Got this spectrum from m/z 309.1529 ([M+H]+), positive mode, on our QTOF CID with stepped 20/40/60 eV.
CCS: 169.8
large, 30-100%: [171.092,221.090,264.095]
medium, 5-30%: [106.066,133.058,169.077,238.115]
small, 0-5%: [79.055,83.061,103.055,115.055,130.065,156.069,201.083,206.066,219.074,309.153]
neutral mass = 308.1449
formula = C15H18F2N4O
fragments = 264.095 C13H12F2N3O+, 238.115 C12H14F2N3+, 221.090 C12H11F2N2+, 171.092 C11H11N2+, 133.058 C5H7F2N2+
smiles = CCNC(=O)NC(Cc1nccn1C(F)F)c1ccccc1
